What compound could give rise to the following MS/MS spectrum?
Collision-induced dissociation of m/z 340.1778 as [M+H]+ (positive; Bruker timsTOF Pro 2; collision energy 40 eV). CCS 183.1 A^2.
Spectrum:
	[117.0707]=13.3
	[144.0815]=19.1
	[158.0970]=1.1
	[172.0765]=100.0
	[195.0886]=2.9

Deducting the [M+H]+ adduct from the precursor gives 340.1778 - 1.0073 = 339.1705 Da.
32 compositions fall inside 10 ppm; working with C18H21N5O2 (+2.9 ppm; RDBE 11).
Key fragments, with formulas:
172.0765 C11H10NO+, loss of C7H12N4O
144.0815 C10H10N+, loss of C8H12N4O2
The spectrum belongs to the C18H21N5O2 compound Cc1ccc2[nH]c(C(=O)N3CCOC(Cn4ccnn4)C3)cc2c1C.
